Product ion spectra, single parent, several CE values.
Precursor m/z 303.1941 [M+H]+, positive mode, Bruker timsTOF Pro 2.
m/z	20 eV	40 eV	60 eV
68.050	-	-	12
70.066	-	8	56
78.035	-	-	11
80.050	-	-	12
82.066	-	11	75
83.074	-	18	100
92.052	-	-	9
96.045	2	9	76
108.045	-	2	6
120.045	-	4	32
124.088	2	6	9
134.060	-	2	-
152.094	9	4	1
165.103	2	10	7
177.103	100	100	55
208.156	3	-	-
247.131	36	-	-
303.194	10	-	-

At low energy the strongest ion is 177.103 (C10H13N2O+), but at high energy 83.074 (C5H9N+) outgrows it.
Interpreted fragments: 247.131 C11H15N6O+; 177.103 C10H13N2O+; 165.103 C9H13N2O+; 120.045 C7H6NO+; 96.045 C5H6NO+; 83.074 C5H9N+; 82.066 C5H8N+; 80.050 C5H6N+
Elemental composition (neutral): C15H22N6O
Putative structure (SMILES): CC(C)(C)n1nnnc1CN1CCC(Oc2cccnc2)C1
